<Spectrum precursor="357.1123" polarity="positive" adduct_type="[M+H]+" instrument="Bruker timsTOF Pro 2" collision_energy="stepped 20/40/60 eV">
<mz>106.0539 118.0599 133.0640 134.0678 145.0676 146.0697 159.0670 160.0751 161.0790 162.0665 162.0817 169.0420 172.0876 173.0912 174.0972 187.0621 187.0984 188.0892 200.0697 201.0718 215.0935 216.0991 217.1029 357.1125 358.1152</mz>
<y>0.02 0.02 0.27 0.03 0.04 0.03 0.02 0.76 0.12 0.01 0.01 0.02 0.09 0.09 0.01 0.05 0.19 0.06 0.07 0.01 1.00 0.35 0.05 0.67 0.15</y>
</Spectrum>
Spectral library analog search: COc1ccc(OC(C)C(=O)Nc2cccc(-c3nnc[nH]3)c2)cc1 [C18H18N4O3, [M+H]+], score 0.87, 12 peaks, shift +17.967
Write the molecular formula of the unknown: C18H17ClN4O2
What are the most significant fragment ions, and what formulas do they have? 215.0935 C11H11N4O+; 187.0984 C10H11N4+; 187.0621 C9H7N4O+; 160.0751 C10H10NO+; 133.0640 C9H9O+
Annotation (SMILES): Cc1ccc(Cl)c(OC(C)C(=O)Nc2ccc(-c3nnc[nH]3)cc2)c1
